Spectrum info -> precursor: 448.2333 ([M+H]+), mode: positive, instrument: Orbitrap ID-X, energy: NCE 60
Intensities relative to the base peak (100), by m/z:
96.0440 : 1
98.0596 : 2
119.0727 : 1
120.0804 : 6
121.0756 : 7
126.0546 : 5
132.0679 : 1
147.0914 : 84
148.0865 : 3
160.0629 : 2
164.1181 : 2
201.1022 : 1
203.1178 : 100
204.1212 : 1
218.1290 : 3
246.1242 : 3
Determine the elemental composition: C25H29N5O3. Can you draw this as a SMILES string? O=C1CC(C(=O)N2CCN(c3ccccn3)CC2)CN1c1ccc2c(c1)CCN2C(=O)CC. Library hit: 1-(1-PROPANOYL-2,3-DIHYDRO-1H-INDOL-5-YL)-4-[4-(PYRIDIN-2-YL)PIPERAZINE-1-CARBONYL]PYRROLIDIN-2-ONE.
